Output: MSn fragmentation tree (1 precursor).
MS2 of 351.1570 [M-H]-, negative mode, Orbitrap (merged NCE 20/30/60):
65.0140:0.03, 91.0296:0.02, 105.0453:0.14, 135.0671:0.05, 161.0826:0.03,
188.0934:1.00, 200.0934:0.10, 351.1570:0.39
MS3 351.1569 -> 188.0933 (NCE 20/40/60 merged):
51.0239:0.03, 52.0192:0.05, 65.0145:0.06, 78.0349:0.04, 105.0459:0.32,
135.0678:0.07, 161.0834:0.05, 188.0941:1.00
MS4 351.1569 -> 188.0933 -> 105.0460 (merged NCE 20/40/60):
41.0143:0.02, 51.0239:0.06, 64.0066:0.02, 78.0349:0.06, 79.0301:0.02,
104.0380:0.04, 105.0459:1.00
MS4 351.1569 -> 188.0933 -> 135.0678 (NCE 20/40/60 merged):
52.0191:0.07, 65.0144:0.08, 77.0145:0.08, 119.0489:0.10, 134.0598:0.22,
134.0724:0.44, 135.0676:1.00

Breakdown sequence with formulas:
C18H19N6O2- -(C9H9NO2)-> C9H10N5- -(C3H5N3)-> C6H5N2-
C18H19N6O2- -(C9H9NO2)-> C9H10N5- -(C3H3N)-> C6H7N4-
Neutral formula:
C18H20N6O2
Assigned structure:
c1cc(OC)ccc1C(=O)N1Cc2cn[nH]c2C(c2n[nH]c(CC)n2)C1
What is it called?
3-ethyl-5-[5-(4-methoxybenzoyl)-2H,4H,5H,6H,7H-pyrazolo[4,3-c]pyridin-7-yl]-4H-1,2,4-triazole
